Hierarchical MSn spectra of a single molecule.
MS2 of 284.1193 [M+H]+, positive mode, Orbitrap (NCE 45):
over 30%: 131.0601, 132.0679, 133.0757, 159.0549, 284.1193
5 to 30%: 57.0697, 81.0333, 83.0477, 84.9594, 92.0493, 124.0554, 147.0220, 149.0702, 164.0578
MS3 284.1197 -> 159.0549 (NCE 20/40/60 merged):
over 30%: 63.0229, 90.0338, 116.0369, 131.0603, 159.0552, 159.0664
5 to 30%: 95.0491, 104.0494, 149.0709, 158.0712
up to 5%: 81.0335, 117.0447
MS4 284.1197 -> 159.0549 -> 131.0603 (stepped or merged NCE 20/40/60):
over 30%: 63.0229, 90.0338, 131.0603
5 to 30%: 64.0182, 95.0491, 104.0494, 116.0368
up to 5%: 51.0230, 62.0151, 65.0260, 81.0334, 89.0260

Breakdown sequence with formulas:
C16H15FN3O+ -(C7H8FN)-> C9H7N2O+ -(CO)-> C8H7N2+
- Assigned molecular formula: C16H14FN3O
- Structure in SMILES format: Cc1ccc(F)cc1NC(=O)c1ccc2c(c1)ncn2C
